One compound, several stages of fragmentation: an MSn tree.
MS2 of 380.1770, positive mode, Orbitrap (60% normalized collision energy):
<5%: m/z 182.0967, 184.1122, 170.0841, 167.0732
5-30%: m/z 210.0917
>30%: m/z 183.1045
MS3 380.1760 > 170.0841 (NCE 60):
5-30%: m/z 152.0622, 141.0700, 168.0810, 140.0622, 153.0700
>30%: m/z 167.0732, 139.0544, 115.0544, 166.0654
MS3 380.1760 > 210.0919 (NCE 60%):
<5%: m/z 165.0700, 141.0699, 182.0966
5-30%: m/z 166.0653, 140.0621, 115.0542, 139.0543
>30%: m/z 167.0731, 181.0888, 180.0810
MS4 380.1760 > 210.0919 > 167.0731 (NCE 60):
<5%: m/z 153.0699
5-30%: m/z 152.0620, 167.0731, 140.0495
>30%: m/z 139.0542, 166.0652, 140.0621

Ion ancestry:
C25H22N3O+ -(C14H12NO)-> C11H10N2+
C25H22N3O+ -(C11H10N2)-> C14H12NO+ -(C2H3O)-> C12H9N+
adduct	[M+H]+
formula	C25H21N3O
smiles	Cc1cc(-c2ccc(CC(=O)Nc3ccc(-c4cccnc4)cc3)cc2)ccn1
name	Wnt-C59
